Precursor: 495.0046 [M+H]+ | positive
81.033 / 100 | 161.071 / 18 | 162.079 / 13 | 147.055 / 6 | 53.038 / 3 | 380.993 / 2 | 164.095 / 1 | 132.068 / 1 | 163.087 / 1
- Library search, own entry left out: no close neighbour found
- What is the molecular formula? C20H19BrN2O4S2
- Top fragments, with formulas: 162.079 C9H10N2O+; 161.071 C9H9N2O+; 147.055 C8H7N2O+; 81.033 C5H5O+; 53.038 C4H5+
- Which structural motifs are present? methoxy; sulfonamide; thioether; benzene ring; furan; aryl bromide
- In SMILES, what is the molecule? COc1ccc(C=NNS(=O)(=O)c2ccc(Br)cc2)cc1CSCc1ccco1
- Instrument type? Orbitrap ID-X
- Which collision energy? NCE 30%
